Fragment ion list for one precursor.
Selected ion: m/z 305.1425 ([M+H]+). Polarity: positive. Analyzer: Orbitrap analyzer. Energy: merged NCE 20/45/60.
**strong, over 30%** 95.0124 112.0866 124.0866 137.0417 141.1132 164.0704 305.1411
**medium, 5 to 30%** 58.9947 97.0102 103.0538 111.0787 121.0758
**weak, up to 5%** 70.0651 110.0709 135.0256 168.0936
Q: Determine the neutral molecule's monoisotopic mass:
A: 304.1358
Q: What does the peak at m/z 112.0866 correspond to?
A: C5H10N3+
Q: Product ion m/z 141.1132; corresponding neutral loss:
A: C9H8OS
Q: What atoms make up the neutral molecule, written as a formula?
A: C15H20N4OS
Q: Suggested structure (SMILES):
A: CC(CNC(=O)C1CCCc2sccc21)c1nncn1C
